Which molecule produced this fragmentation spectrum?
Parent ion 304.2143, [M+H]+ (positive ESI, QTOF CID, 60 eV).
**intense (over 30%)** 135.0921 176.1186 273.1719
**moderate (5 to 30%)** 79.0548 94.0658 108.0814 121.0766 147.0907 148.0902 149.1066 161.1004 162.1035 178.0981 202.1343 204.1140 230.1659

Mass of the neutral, [M+H]+ basis: 304.2143 - 1.0073 = 303.2070 Da
Accurate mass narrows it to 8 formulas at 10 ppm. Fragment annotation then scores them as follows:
C13H26FN5O2 -0.1 ppm, 29%
C14H30N3O2P -1.8 ppm, 25%
C16H25N5O +3.7 ppm, 98%
C13H29N5OS -7.4 ppm, 18%
The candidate C16H25N5O wins on explained fragment intensity; error +3.7 ppm, RDBE 7.
Assigned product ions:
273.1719 C15H21N4O+, loss of methylamine (CH5N)
230.1659 C14H20N3+, loss of C2H6N2O
176.1186 C10H14N3+, loss of C6H12N2O
149.1066 C9H13N2+, loss of C7H13N3O
147.0907 C9H11N2+, loss of C7H15N3O
135.0921 C8H11N2+, loss of C8H15N3O
121.0766 C7H9N2+, loss of C9H17N3O
The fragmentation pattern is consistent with CNC(=O)NC1CCN(c2nc(C)nc3c2CCCC3)CC1, formula C16H25N5O.
